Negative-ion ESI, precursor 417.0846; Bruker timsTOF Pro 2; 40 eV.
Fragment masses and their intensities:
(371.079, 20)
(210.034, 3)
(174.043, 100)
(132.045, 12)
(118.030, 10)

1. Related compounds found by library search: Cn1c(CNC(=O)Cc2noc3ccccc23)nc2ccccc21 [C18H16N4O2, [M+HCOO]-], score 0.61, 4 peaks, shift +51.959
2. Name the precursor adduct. [M+HCOO]-
3. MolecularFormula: C19H17ClN2O4
4. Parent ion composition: C20H18ClN2O6-
5. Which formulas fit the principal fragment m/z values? 371.079 C19H16ClN2O4-; 174.043 C9H6N2O2-; 132.045 C8H6NO-
6. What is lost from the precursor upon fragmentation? CH2O2 (formic acid from the adduct) to 371.079
7. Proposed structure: C1COc2cc(CNC(=O)Cc3noc4ccccc34)cc(Cl)c2OC1
